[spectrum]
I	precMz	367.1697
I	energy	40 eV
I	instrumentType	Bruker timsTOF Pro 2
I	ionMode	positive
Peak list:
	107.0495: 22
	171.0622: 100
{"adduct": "[M+H]+", "candidate_formulas": "C16H20F2N6O2 (+2.3 ppm), C11H26F3N4O4P (-5.3 ppm), C10H25ClF2N6O4 (+8.3 ppm); 74 CHNOPSFCl formulas within 10 ppm", "formula": "C16H20F2N6O2", "fragments": "107.0495 C7H7O+", "smiles": "O=C(Cn1cnnn1)N1CCN(Cc2ccc(OCC(F)F)cc2)CC1"}
